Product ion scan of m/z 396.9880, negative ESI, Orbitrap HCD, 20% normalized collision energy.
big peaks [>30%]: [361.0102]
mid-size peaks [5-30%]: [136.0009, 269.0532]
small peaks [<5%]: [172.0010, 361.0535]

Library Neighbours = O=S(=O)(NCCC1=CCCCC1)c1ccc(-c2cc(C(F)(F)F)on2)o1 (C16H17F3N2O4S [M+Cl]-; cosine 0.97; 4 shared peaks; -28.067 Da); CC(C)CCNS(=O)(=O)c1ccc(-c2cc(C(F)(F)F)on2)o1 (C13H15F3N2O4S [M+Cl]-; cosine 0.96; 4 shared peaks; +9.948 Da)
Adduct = [M+Cl]-
Candidate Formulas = C13H9F3N2O5S (+0.5 ppm), C15H13ClF2O4S (-1.4 ppm), C12H8F2N2O9 (-3.3 ppm); 88 CHNOPSFCl formulas within 5 ppm
Formula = C13H9F3N2O5S
Fragments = 361.0102 C13H8F3N2O5S-
Neutral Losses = ClH (hydrogen chloride) to 361.0102
Smiles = c1(CNS(=O)(=O)c2ccc(-c3cc(C(F)(F)F)on3)o2)ccco1
Name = N-[(FURAN-2-YL)METHYL]-5-[5-(TRIFLUOROMETHYL)-1,2-OXAZOL-3-YL]FURAN-2-SULFONAMIDE
